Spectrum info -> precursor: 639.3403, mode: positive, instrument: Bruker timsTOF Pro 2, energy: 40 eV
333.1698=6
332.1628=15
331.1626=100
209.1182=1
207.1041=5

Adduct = [2M+Na]+
Formula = C17H20N6
Fragments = 331.1626 C17H20N6Na+
Smiles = Cc1cc(NCCN2CCCc3ccccc32)n2ncnc2n1
